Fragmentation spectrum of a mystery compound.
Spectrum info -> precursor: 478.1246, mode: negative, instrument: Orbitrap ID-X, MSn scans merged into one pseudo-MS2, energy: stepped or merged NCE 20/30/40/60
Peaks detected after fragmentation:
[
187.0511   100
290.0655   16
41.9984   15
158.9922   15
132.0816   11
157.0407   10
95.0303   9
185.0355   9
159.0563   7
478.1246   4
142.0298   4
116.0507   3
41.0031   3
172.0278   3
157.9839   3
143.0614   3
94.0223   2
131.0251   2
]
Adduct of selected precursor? [M-H]-
Report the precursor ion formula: C25H21FN3O4S-
For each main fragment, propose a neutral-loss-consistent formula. 290.0655 C15H13FNO2S-; 187.0511 C10H7N2O2-; 159.0563 C9H7N2O-; 158.9922 C6H4FO2S-; 157.0407 C9H5N2O-; 132.0816 C9H10N-; 95.0303 C6H4F-; 41.9984 CNO-
Going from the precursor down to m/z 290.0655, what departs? C10H8N2O2
Give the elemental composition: C25H22FN3O4S
Does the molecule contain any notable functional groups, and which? amide, lactam, aniline nitrogen, sulfonamide, benzene ring, aryl fluoride
Which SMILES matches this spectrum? CC1Cc2ccccc2N1S(=O)(=O)c1ccc(F)c(C(=O)Nc2ccc3c(c2)CCC(=O)N3)c1
